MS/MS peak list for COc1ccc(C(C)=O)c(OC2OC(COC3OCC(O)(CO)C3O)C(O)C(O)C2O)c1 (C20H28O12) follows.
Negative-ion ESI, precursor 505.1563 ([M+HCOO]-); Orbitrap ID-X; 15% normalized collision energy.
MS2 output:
89.0240 32 C3H5O3-
125.0238 29 C6H5O3-
149.0449 34 C5H9O5-
165.0552 185 C9H9O3-
233.0664 37 C9H13O7-
293.0877 999 C11H17O9-
459.1526 176
